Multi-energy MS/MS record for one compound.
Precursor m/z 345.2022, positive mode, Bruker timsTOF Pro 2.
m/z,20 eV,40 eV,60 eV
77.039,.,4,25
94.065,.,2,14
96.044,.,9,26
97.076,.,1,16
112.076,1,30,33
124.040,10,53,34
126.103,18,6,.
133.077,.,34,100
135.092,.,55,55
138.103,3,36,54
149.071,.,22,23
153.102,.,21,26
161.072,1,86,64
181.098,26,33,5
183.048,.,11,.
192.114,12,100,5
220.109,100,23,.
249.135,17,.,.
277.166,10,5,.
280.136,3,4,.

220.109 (C11H14N3O2+) is most intense at low collision energy but is overtaken by 133.077 (C8H9N2+) at high collision energy.
- Fragmented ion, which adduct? [M+H]+
- What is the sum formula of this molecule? C17H24N6O2
- Structure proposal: Cc1c(C2C(C(=O)N(C)CCn3cccn3)CC(=O)N2C)cnn1C
